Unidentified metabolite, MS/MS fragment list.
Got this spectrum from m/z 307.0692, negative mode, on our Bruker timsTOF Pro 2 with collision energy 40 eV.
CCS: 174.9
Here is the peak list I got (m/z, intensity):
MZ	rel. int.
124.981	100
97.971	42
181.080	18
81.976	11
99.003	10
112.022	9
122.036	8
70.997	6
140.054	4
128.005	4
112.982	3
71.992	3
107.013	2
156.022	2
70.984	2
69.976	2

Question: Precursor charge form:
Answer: [M-H]-
Question: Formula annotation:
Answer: C13H16N4OS2
Question: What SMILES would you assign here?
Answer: c1(C)nc2c(s1)C(N(C)C(=O)Nc1cnsc1)CCC2
